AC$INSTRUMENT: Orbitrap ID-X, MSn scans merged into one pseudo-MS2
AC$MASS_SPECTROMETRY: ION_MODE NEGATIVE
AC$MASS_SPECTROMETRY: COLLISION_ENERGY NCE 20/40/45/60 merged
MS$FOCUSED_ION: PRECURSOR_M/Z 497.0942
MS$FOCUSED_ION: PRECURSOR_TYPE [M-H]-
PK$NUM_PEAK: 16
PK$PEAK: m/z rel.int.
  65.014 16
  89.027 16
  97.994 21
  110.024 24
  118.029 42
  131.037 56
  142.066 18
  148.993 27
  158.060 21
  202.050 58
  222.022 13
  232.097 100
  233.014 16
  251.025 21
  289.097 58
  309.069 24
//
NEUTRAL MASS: 498.1032
FORMULA: C23H22N4O5S2
SMILES: CCOC(=O)C1(C)C=C(Nc2ccc(S(=O)(=O)Nc3nccs3)cc2)C(=O)N1c1ccccc1
NAME: ethyl 2-methyl-5-oxo-1-phenyl-4-[4-(1,3-thiazol-2-ylsulfamoyl)anilino]pyrrole-2-carboxylate
